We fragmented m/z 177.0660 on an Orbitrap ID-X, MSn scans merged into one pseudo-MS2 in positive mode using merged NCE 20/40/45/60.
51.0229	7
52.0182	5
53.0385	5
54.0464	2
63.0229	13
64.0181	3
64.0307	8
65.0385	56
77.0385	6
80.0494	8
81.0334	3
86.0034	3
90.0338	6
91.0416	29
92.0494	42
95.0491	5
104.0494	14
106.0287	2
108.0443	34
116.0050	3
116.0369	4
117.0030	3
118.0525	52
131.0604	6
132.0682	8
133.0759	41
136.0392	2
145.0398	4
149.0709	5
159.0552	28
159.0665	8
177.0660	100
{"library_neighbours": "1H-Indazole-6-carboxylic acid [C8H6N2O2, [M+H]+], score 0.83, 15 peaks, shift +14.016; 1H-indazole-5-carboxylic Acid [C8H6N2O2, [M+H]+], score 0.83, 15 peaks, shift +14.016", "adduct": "[M+H]+", "neutral_mass": "176.0586", "candidate_formulas": "C9H8N2O2 (+0.8 ppm)", "formula": "C9H8N2O2", "fragments": "159.0552 C9H7N2O+; 133.0759 C8H9N2+; 118.0525 C7H6N2+", "neutral_losses": "H2O (water) to 159.0552, CO2 (carbon dioxide) to 133.0759", "name": "3-Methyl-1H-indazole-5-carboxylic acid", "smiles": "[nH]1nc2ccc(C(=O)O)cc2c1C"}
